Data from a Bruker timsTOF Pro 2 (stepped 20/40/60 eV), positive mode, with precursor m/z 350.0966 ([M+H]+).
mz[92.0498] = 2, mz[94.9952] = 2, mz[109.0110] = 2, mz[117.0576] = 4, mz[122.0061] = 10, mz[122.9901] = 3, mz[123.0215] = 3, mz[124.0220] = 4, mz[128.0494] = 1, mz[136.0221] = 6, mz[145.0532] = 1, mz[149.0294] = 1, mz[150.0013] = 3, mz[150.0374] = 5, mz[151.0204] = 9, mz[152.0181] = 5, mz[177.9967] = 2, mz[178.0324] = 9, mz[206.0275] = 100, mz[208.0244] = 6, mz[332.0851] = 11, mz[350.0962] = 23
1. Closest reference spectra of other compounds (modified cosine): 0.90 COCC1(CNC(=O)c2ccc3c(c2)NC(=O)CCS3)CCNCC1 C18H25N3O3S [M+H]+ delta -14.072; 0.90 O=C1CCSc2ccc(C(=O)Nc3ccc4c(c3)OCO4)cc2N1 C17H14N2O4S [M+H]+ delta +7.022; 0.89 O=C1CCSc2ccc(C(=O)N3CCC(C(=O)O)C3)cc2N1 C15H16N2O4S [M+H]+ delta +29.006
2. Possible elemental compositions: C19H15N3O2S (+2.4 ppm), C11H16F5N3O2S (+2.8 ppm), C10H15N5O9 (+6.7 ppm); 99 CHNOPSFCl formulas within 10 ppm
3. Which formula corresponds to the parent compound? C19H15N3O2S
4. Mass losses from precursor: H2O (water) to 332.0851
5. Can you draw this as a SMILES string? c1ccc2cccnc2c1NC(=O)c1ccc2c(c1)NC(=O)CCS2
